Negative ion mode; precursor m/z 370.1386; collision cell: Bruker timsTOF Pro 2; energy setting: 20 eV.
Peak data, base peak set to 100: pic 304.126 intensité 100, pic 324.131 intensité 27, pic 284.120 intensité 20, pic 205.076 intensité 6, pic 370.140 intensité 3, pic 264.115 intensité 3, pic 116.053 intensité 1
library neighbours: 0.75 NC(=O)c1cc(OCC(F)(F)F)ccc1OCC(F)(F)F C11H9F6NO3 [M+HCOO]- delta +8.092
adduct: [M+HCOO]-
candidate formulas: C16H18F3N3O (+0.6 ppm), C11H24FN5OS2 (-0.7 ppm), C13H28ClN3S2 (-2.8 ppm); 40 CHNOPSFCl formulas within 10 ppm
formula: C16H18F3N3O
fragments: 324.131 C16H17F3N3O-; 304.126 C16H16F2N3O-; 284.120 C16H15FN3O-
smiles: CC(=O)NC1CCC(C(F)(F)F)N(Cc2cccc(C#N)c2)C1
name: N-{1-[(3-cyanophenyl)methyl]-6-(trifluoromethyl)piperidin-3-yl}acetamide
